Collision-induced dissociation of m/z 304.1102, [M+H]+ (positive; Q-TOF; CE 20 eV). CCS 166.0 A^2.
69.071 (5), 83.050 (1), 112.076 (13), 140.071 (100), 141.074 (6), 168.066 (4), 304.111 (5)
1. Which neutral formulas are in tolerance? C16H18NO3P (+1.6 ppm), C14H19ClFNO3 (-2.7 ppm), C15H14FN3O3 (+3.3 ppm), C11H23Cl2NO4 (+8.3 ppm); 48 CHNOPSFCl formulas within 10 ppm
2. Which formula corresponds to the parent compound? C15H14FN3O3
3. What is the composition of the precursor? C15H15FN3O3+
4. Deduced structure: CC1C(=O)N(Cc2nc(-c3ccccc3F)no2)C(=O)C1C
